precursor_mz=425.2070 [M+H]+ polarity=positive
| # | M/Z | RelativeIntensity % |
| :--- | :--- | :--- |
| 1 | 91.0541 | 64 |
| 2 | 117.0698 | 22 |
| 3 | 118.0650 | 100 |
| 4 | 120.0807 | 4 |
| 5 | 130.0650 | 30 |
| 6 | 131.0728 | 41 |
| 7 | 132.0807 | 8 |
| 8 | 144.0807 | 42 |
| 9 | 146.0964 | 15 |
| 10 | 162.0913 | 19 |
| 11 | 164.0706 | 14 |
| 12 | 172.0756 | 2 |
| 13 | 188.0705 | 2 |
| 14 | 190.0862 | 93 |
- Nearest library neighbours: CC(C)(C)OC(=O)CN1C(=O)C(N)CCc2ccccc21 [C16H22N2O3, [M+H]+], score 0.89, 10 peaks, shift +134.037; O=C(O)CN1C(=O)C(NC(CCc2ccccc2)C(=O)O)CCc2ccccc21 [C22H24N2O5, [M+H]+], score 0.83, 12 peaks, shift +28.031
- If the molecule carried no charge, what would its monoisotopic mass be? 424.1998
- What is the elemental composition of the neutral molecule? C24H28N2O5
- Which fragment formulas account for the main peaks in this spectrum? 190.0862 C11H12NO2+, 144.0807 C10H10N+, 131.0728 C9H9N+, 118.0650 C8H8N+, 91.0541 C7H7+
- To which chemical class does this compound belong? Organic acids and derivatives > Carboxylic acids and derivatives > Amino acids, peptides, and analogues
- Annotation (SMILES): OC(=O)CN1C(=O)C(NC(CCc2ccccc2)C(=O)OCC)CCc2ccccc21
- Exam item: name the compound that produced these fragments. benazepril
- MS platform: Orbitrap ID-X
- Energy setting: 60% (normalized)
